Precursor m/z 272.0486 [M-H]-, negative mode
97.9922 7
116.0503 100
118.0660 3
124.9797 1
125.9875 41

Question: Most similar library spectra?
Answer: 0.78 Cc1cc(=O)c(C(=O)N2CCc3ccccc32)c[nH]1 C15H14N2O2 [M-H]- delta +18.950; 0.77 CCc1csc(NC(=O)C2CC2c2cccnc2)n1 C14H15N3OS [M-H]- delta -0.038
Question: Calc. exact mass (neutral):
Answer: 273.0557
Question: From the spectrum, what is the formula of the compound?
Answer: C15H12ClNO2
Question: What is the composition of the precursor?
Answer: C15H11ClNO2-
Question: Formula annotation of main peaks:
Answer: 125.9875 C6H3ClO-; 116.0503 C8H6N-; 97.9922 C5H3Cl-
Question: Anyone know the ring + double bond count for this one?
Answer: 10
Question: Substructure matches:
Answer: amide, phenol, benzene ring, aryl chloride
Question: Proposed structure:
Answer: O=C(c1ccc(O)c(Cl)c1)N1CCc2ccccc21
Question: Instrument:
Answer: Bruker timsTOF Pro 2
Question: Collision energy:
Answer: 60 eV
Question: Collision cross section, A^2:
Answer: 175.3
